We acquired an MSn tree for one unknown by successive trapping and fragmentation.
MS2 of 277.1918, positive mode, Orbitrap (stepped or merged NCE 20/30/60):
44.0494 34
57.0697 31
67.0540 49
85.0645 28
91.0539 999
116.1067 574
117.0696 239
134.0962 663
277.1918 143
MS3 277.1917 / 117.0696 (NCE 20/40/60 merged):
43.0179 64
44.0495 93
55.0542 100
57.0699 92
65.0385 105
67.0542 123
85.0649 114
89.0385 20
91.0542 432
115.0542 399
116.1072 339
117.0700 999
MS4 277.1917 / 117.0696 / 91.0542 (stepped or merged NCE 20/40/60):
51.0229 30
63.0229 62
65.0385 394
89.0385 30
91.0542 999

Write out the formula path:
C16H25N2O2+, minus C7H16N2O2 gives C9H9+, minus C2H2 gives C7H7+
ADDUCT	[M+H]+
FORMULA	C16H24N2O2
SMILES	CN(C(=O)C(N)CCc1ccccc1)C1CCOCC1
